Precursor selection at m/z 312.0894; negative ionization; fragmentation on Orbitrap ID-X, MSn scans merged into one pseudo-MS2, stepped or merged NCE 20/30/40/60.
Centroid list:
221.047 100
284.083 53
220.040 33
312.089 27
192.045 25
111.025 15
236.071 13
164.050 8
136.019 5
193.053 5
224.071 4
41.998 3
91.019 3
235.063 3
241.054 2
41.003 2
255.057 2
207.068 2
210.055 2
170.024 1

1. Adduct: [M-H]-
2. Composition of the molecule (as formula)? C15H12FN5O2
3. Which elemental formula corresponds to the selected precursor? C15H11FN5O2-
4. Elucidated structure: COc1ccc(C(=O)Nc2cccc(-c3nn[nH]n3)c2)c(F)c1
